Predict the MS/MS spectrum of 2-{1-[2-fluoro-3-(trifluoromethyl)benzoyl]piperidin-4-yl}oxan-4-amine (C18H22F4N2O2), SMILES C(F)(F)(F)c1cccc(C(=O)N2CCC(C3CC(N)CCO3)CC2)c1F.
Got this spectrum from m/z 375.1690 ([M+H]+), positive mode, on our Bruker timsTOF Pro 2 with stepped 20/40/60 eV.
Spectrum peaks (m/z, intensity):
191.0116, 1.00 <C8H3F4O+> / 375.1695, 0.79 <C18H23F4N2O2+> / 358.1429, 0.41 <C18H20F4NO2+> / 304.0958, 0.32 <C14H14F4NO2+> / 163.0169, 0.13 <C7H3F4+>
